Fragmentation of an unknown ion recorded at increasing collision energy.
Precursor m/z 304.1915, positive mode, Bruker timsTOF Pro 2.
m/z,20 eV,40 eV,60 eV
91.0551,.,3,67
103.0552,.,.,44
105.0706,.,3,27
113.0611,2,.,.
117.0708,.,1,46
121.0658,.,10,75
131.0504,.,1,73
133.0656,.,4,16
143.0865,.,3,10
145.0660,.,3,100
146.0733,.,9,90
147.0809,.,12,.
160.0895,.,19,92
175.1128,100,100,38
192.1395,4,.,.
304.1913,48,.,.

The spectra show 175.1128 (C12H15O+) as the strongest signal at low energy, with 145.0660 (C10H9O+) taking its place at high energy.
- In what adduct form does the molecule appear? [M+H]+
- Predicted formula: C18H25NO3
- 2D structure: COc1ccc2c(c1)CCCC2CNC(=O)C1CCCOC1
